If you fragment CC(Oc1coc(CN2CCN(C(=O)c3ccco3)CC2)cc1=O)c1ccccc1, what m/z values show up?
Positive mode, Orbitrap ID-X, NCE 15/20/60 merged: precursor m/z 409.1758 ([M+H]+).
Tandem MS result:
peak_mz	95.013	97.028	105.070	125.023	138.055	164.071	262.071	305.113
relative abundance	38	4	57	9	13	5	4	100
